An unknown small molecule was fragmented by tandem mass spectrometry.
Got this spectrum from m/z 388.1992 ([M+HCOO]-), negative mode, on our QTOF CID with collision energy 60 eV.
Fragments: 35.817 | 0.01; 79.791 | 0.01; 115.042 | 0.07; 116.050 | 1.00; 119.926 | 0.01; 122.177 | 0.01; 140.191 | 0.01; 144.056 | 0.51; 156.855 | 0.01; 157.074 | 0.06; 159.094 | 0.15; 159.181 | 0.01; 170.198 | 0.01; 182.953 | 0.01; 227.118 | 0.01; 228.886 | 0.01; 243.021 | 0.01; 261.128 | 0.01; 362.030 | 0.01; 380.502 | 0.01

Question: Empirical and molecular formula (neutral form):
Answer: C18H25N5O2
Question: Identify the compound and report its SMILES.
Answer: COCC1(CNC(=O)NC(C)c2ccc(-n3ccnn3)cc2)CCC1
Question: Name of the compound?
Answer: 3-{[1-(methoxymethyl)cyclobutyl]methyl}-1-{1-[4-(1H-1,2,3-triazol-1-yl)phenyl]ethyl}urea
